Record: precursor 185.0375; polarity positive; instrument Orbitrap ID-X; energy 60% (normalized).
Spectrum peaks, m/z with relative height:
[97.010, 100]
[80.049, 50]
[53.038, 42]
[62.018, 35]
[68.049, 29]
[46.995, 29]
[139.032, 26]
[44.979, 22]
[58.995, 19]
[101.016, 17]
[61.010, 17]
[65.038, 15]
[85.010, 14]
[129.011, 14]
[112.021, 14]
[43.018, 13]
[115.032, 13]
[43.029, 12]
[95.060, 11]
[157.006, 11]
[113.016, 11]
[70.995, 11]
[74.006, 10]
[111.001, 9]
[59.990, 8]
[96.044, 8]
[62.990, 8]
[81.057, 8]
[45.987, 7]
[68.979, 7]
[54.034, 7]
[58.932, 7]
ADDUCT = [M+H]+
NEUTRAL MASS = 184.0306
PRECURSOR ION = C7H9N2O2S+
FRAGMENTS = 157.006 C5H5N2O2S+; 139.032 C6H7N2S+; 129.011 C4H5N2OS+; 115.032 C4H7N2S+; 113.016 C4H5N2S+; 112.021 C5H6NS+; 111.001 C4H3N2S+; 101.016 C3H5N2S+
NEUTRAL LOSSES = C2H4 (ethylene) to 157.006, CH2O2 (formic acid (or H2O + CO)) to 139.032, C3H6O2 (C3H6O2 (methyl acetate or propionic acid)) to 111.001
FORMULA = C7H8N2O2S
RDBE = 5
GROUPS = carboxylic acid; aniline nitrogen; thiazole
SMILES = Nc1nc(C2CC2)c(C(=O)O)s1
